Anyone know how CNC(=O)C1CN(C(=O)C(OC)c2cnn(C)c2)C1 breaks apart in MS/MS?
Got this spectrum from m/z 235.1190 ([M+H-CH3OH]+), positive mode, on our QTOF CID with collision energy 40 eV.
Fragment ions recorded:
95.0609 <999>, 110.0709 <263>, 131.0865 <183>, 108.0570 <175>, 122.0729 <92>, 94.0653 <79>, 83.0596 <68>, 81.0462 <65>, 121.0390 <48>, 148.0864 <42>
